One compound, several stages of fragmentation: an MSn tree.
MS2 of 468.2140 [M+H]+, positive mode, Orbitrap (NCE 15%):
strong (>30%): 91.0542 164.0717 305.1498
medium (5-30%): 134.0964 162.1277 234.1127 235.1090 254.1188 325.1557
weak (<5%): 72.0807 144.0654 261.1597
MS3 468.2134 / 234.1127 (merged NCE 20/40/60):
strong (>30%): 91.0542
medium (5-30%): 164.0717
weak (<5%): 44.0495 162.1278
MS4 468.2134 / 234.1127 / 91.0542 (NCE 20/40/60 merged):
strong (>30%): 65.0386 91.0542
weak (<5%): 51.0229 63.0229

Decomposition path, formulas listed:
C22H31FN3O7+, minus C9H15FN2O4 gives C13H16NO3+, minus C6H9NO3 gives C7H7+
1. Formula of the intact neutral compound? C22H30FN3O7
2. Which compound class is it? Organic acids and derivatives > Peptidomimetics > Hybrid peptides
3. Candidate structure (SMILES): COC(=O)CC(NC(=O)C(C)NC(=O)C(NC(=O)OCc1ccccc1)C(C)C)C(=O)CF
